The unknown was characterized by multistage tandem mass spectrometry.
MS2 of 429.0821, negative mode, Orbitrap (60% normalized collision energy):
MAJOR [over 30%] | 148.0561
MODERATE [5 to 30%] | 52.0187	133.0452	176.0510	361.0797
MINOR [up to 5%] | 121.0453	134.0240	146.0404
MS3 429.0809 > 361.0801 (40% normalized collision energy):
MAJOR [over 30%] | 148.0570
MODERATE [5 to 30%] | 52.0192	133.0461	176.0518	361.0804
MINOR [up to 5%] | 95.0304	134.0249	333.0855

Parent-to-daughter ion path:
C19H17ClF3N2O4- -(CH5ClO)-> C18H12F3N2O3-
What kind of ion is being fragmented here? [M+Cl]-
What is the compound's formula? C19H17F3N2O4
Any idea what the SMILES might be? COC(=O)N1CCc2ccc(F)cc2C1C(=O)Nc1cccc(OC(F)F)c1
